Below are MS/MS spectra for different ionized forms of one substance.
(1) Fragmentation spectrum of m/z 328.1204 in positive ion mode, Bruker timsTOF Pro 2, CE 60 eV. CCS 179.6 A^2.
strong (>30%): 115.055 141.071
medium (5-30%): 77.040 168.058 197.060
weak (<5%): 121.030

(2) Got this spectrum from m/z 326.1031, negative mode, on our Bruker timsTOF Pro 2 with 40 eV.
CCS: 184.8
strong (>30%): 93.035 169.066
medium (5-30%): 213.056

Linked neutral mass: 327.1131 from 328.1204 as [M+H]+, 327.1104 from 326.1031 as [M-H]-
FORMULA: C18H17NO5
FRAGMENTS: from the [M+H]+ precursor, 197.060 C13H9O2+; 168.058 C12H8O+; 141.071 C11H9+; 121.030 C7H5O2+; 77.040 C6H5+
SMILES: O=C(O)C1COCCN1C(=O)c1ccc(Oc2ccccc2)cc1
